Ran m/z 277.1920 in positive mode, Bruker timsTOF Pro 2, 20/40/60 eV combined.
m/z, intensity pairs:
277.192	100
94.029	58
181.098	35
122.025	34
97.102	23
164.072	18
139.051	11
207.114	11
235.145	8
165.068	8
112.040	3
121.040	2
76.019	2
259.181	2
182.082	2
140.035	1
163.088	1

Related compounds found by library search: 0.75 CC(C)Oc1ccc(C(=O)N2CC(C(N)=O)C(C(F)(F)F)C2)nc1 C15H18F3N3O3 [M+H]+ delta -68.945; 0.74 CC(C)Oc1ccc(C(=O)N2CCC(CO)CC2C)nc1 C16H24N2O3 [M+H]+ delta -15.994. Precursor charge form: [M+H]+. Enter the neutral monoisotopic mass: 276.1838. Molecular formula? C16H24N2O2. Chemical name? 5-(propan-2-yloxy)-2-(2,2,5-trimethylpyrrolidine-1-carbonyl)pyridine. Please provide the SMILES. CC(C)Oc1ccc(C(=O)N2C(C)CCC2(C)C)nc1.
